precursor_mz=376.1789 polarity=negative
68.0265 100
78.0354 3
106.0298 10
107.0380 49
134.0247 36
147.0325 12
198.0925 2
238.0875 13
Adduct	[M-H]-
Formula	C21H23N5O2
Smiles	c1cc(NC(=O)CN2CCC(n3cncn3)C2)ccc1Oc1cccc(C)c1
Instrument	Bruker timsTOF Pro 2
Collision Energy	60 eV
Ccs	204.5
